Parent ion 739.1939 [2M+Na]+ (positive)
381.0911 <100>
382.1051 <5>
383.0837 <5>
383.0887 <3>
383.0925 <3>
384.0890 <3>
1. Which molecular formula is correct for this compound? C15H22N2O4S2
2. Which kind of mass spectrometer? Bruker timsTOF Pro 2
3. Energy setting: 40 eV
4. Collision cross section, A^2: 246.5
